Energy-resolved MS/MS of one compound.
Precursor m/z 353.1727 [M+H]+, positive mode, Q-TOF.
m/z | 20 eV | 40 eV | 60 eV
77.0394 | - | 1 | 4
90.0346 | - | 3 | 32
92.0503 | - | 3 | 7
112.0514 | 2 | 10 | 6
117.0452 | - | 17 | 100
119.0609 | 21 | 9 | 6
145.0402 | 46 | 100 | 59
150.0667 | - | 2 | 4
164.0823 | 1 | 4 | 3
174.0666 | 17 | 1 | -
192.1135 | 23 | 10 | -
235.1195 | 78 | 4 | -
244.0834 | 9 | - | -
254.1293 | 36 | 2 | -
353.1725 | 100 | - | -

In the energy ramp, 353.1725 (C18H21N6O2+) starts as the base peak and 117.0452 (C7H5N2+) ends as it.
Provide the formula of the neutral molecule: C18H20N6O2. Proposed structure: Cn1c(C2C(C3CC3)CCN2C(=O)c2ncc3ccccn23)n[nH]c1=O.
